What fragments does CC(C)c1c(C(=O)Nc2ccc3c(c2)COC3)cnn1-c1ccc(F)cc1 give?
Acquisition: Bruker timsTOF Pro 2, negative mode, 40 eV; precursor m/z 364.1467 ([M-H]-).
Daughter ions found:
203.099 -> 96 (C12H12FN2-)
176.088 -> 19
134.042 -> 8
110.041 -> 100
92.051 -> 26 (C6H6N-)
